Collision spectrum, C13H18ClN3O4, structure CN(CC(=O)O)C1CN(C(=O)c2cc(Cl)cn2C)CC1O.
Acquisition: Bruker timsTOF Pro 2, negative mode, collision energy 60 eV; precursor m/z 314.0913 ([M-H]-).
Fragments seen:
82.0307;0.05 C4H4NO- / 84.0089;0.22 C3H2NO2- / 88.0407;0.02 C3H6NO2- / 99.9958;0.17 C4H3ClN- / 114.0113;1.00 C5H5ClN- / 137.9932;0.02
CCS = 178.8
